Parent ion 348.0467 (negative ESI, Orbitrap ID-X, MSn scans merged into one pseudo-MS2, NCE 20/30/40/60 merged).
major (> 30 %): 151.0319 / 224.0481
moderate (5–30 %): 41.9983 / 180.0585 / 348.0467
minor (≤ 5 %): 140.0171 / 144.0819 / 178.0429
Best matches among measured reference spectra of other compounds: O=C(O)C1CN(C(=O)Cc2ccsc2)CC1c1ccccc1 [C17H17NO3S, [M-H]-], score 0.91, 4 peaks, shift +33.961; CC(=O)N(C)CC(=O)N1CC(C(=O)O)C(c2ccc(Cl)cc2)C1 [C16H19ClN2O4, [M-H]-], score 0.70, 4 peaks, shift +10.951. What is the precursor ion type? [M-H]-. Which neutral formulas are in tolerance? C17H16ClNO3S (+0.1 ppm), C13H17FNO5PS (-2.7 ppm), C11H17ClN5O2PS (+3.1 ppm); 50 CHNOPSFCl formulas within 5 ppm. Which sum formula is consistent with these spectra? C17H16ClNO3S. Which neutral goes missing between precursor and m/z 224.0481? C6H4OS. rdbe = 10. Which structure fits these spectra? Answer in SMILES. O=C(O)C1CN(C(=O)Cc2ccsc2)CC1c1ccc(Cl)cc1.
